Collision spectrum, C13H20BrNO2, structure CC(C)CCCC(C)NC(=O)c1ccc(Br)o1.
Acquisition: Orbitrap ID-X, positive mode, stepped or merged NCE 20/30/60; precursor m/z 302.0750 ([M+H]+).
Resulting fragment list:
189.9497 100
172.9231 97
302.0752 52
57.0696 11
71.0852 9
